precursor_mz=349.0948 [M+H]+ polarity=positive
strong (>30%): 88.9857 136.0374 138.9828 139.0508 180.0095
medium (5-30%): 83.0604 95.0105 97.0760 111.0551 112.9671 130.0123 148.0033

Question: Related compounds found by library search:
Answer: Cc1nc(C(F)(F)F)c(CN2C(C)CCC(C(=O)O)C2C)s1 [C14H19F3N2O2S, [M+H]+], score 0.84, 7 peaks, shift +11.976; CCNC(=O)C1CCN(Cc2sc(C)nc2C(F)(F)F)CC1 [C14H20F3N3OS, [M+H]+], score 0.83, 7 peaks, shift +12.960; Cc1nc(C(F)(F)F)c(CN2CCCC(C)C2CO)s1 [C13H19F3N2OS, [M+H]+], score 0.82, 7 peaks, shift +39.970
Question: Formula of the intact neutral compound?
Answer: C13H15F3N4O2S
Question: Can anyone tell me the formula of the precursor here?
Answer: C13H16F3N4O2S+
Question: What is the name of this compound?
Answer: 8-{[2-methyl-4-(trifluoromethyl)-1,3-thiazol-5-yl]methyl}-octahydro-1H-[1,4]diazino[1,2-a]pyrazine-3,4-dione
Question: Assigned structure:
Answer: Cc1nc(C(F)(F)F)c(CN2CCN3C(=O)C(=O)NCC3C2)s1
Question: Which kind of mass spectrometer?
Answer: Bruker timsTOF Pro 2
Question: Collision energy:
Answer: 60 eV
Question: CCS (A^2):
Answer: 175.5
